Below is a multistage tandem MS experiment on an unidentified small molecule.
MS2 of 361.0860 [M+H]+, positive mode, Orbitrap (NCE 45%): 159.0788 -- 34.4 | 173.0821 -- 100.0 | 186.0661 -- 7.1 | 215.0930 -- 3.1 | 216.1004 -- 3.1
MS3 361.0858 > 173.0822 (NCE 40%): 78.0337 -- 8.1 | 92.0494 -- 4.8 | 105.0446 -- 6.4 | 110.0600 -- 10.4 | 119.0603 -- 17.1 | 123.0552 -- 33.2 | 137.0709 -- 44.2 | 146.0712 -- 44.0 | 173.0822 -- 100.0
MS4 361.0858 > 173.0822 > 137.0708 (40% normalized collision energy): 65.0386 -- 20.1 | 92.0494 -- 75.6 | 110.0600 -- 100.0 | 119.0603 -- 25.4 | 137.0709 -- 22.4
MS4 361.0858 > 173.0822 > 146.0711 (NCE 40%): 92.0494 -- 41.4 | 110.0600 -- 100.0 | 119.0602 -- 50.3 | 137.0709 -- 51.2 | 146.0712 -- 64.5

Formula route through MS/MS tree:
C17H15ClFN4O2+ -(C8H6ClFO2)-> C9H9N4+ -(CHN)-> C8H8N3+
Formula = C17H14ClFN4O2
Smiles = c1cc(-n2ccnc2)ncc1CNC(=O)COc1ccc(F)cc1Cl
